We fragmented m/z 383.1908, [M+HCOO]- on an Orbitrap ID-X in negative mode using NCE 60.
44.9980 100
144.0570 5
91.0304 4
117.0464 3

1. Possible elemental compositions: C14H25F3N4O2 (-1.1 ppm), C17H24F2N4O (+2.3 ppm), C15H29F2N2O2P (-2.6 ppm), C11H26N6O6 (+3.6 ppm), C15H30O8 (-4.3 ppm); 13 CHNOPSFCl formulas within 5 ppm
2. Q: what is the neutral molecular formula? C14H25F3N4O2
3. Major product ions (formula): 91.0304 C5H3N2-
4. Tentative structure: CN1CCN(C)C(CNC(=O)N2CCC(O)(C(F)(F)F)CC2)C1
5. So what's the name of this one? N-[(1,4-dimethylpiperazin-2-yl)methyl]-4-hydroxy-4-(trifluoromethyl)piperidine-1-carboxamide
